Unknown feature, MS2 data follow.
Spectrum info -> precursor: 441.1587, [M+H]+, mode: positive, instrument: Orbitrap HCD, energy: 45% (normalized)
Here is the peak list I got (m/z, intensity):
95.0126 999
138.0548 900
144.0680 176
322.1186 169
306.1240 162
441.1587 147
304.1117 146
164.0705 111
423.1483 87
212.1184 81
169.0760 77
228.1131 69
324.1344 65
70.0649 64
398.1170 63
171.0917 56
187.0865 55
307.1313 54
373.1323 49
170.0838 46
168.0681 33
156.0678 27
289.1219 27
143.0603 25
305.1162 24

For [M+H]+ the neutral molecule weighs 441.1587 - 1.0073 = 440.1514.
Accurate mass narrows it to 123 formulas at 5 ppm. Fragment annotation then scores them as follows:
C22H24N4O4S -0.9 ppm, 100%
C17H25ClN8O2S +1.0 ppm, 100%
C13H26FN8O4PS -1.2 ppm, 96%
C16H25N8O3PS +1.4 ppm, 98%
Tied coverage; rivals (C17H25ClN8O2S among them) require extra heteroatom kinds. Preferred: C22H24N4O4S, -0.9 ppm, RDBE 13.
Major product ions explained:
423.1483 C22H23N4O3S+, loss of water (H2O)
306.1240 C18H16N3O2+, loss of C4H9NO2S
304.1117 C15H18N3O2S+, loss of C7H7NO2
212.1184 C13H14N3+, loss of C9H11NO4S
169.0760 C11H9N2+, loss of C11H16N2O4S
164.0705 C9H10NO2+, loss of C13H15N3O2S
144.0680 C9H8N2+, loss of C13H17N2O4S
138.0548 C7H8NO2+, loss of C15H17N3O2S
95.0126 C5H3O2+, loss of C17H22N4O2S
Assigned: 2-[4-(FURAN-2-CARBONYL)PIPERAZIN-1-YL]-6-(PYRROLIDINE-1-SULFONYL)QUINOLINE / C22H24N4O4S / o1cccc1C(=O)N1CCN(c2ccc3cc(S(=O)(=O)N4CCCC4)ccc3n2)CC1
Alternative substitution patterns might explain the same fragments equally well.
